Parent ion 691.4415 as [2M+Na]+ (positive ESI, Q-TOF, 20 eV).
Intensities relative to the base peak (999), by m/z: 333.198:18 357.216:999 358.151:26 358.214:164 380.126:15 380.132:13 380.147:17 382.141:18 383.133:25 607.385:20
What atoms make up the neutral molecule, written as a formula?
C19H30N2O3
